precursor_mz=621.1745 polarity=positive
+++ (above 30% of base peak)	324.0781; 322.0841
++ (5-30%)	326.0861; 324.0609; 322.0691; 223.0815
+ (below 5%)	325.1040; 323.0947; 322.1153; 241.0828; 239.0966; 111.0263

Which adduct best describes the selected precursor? [2M+Na]+
What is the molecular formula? C14H18ClNO4
Which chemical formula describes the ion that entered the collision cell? C28H36Cl2N2NaO8+
Identify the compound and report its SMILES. COC(=O)C(C)(C)NC(=O)Cc1cc(Cl)ccc1OC
Which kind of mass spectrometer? Bruker timsTOF Pro 2
Which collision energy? 60 eV
CCS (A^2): 236.5
